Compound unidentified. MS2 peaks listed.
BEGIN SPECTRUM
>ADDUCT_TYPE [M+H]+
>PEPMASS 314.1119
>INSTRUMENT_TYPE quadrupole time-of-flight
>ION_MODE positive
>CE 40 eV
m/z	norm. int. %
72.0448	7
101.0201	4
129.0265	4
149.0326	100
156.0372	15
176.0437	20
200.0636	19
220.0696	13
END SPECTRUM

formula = C14H14F3N3O2
smiles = O=C(Cn1ccc(C(F)(F)F)n1)NCCOc1ccccc1
name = N-(2-phenoxyethyl)-2-[3-(trifluoromethyl)-1H-pyrazol-1-yl]acetamide
